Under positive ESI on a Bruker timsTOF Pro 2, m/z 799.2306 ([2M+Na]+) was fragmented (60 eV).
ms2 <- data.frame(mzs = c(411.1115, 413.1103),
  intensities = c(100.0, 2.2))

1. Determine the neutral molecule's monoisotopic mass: 388.1205
2. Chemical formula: C18H20N4O4S
